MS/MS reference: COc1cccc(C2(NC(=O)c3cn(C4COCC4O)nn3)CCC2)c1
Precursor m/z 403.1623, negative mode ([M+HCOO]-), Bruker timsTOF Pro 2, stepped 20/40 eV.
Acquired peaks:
[169.0863]=88 [187.1005]=109(C10H11N4-) [205.0996]=61 [205.1052]=63
[206.1021]=41 [297.1352]=1000(C16H17N4O2-) [357.1020]=128 [403.1607]=329
